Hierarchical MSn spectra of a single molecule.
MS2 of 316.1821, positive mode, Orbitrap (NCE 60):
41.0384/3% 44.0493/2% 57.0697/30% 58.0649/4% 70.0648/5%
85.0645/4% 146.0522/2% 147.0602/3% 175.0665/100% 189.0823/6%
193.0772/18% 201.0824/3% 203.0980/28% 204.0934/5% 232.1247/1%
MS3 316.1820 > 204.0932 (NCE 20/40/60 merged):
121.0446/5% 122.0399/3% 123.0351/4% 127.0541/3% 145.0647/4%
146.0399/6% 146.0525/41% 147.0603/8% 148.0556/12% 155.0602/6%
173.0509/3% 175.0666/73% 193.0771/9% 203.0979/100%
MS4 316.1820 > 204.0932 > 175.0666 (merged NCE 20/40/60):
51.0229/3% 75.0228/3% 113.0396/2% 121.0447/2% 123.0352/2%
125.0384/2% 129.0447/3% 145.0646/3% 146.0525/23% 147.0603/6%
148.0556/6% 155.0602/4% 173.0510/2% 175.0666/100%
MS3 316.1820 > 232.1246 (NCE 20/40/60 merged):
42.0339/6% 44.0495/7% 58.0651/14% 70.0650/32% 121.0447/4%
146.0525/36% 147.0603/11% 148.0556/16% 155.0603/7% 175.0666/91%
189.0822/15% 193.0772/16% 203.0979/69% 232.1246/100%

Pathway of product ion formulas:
C18H23FN3O+ -(C7H12O)-> C11H11FN3+ -(CH3N)-> C10H8FN2+
C18H23FN3O+ -(C5H8O)-> C13H15FN3+
Question: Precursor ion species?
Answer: [M+H]+
Question: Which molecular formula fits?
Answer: C18H22FN3O
Question: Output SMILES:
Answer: CCCCC(=O)N1CCCn2nc(-c3ccc(F)cc3)cc2C1
Question: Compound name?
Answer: 1-[2-(4-FLUOROPHENYL)-4H,5H,6H,7H,8H-PYRAZOLO[1,5-A][1,4]DIAZEPIN-5-YL]PENTAN-1-ONE
